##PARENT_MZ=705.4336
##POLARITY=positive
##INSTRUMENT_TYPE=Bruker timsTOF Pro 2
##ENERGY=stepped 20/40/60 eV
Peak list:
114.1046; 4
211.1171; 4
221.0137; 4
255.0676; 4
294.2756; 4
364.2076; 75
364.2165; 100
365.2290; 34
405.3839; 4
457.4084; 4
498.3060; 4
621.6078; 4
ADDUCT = [2M+Na]+
FORMULA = C19H27N5O
SMILES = c1cncc(Cn2cc(CN3CCOC(C4CCCCC4)C3)nn2)c1
NAME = 2-cyclohexyl-4-({1-[(pyridin-3-yl)methyl]-1H-1,2,3-triazol-4-yl}methyl)morpholine
